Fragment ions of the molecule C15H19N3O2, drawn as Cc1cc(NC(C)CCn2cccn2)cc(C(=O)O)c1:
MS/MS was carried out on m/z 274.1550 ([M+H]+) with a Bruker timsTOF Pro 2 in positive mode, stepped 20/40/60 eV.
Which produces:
69.045;0.128 C3H5N2+
81.045;0.275 C4H5N2+
123.092;1.000 C7H11N2+
164.071;0.084 C9H10NO2+
256.145;0.163 C15H18N3O+
274.155;0.041 C15H20N3O2+
CCS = 165.5
